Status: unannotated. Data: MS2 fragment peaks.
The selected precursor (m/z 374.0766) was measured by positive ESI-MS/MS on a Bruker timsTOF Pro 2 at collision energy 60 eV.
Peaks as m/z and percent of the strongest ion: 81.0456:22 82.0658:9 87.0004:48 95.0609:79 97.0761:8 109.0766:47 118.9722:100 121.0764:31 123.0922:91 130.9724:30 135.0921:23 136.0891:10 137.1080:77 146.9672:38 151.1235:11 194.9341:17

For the [M+H]+ case the neutral comes to 374.0766 - 1.0073 = 373.0693 Da.
Elemental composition C15H20ClN3O2S2 (+2.1 ppm, RDBE 7), picked from 152 formulas within 10 ppm.
Fragment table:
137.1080 C8H13N2+, loss of C7H8ClNO2S2
123.0922 C7H11N2+, loss of C8H10ClNO2S2
118.9722 C4H4ClS+, loss of C11H17N3O2S
109.0766 C6H9N2+, loss of C9H12ClNO2S2
95.0609 C5H7N2+, loss of C10H14ClNO2S2
Here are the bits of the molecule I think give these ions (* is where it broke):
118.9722 *c1cc(*)c(Cl)s1
109.0766 *C(*)c1ccnn1CC
95.0609 *c1ccnn1CC
Annotation: CCn1nccc1C1CCN(S(=O)(=O)c2cc(C)c(Cl)s2)CC1, C15H20ClN3O2S2
